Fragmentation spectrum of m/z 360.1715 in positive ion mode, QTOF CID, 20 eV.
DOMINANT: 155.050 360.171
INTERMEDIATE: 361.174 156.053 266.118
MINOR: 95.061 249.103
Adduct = [M+H]+
Formula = C22H21N3O2
Smiles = O=C(Nc1ccccn1)C1CCCN(C(=O)c2cccc3ccccc23)C1
